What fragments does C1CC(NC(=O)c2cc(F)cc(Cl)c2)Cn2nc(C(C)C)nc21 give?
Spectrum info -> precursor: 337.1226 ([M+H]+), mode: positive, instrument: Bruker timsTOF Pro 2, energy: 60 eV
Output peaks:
# over 30%
128.991 [C6H3ClF+]	148.087 [C8H10N3+]	156.988
# 5 to 30%
78.034	108.984 [C6H2Cl+]	122.072 [C6H8N3+]	125.095	138.103 [C7H12N3+]	164.119 [C9H14N3+]
# up to 5%
74.016	95.061 [C5H7N2+]	110.072 [C5H8N3+]	120.056	146.072	147.080	162.103
CCS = 183.8
